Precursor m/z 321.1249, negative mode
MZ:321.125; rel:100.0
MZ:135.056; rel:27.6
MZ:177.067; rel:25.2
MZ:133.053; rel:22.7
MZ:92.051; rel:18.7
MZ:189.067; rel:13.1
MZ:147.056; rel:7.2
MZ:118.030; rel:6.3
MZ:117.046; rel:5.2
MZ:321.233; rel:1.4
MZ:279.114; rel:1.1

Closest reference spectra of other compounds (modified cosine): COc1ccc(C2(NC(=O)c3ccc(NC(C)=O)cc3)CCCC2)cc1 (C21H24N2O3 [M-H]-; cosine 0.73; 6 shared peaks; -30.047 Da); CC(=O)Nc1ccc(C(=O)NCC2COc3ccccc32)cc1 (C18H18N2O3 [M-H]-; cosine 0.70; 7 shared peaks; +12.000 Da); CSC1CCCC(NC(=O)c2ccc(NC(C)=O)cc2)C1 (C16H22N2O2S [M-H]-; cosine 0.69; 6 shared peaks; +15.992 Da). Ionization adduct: [M-H]-. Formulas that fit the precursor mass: C19H18N2O3 (+1.3 ppm), C9H19FN8O2S (-4.3 ppm), C12H15FN8O2 (+6.1 ppm), C14H16F2N6O (-9.9 ppm); 48 CHNOPSFCl formulas within 10 ppm. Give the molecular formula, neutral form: C19H18N2O3. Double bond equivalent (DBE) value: 12. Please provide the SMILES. CC(=O)Nc1ccc(C(=O)NCCc2cc3ccccc3o2)cc1. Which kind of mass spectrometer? Bruker timsTOF Pro 2. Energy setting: 20/40/60 eV combined. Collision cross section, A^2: 189.5.
